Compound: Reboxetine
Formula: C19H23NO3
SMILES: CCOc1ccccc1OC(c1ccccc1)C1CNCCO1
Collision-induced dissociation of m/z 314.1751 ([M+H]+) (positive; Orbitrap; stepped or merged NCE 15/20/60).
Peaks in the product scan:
(56.0494,23)
(85.0520,16)
(91.0541,39)
(130.0652,2)
(176.1073,100)
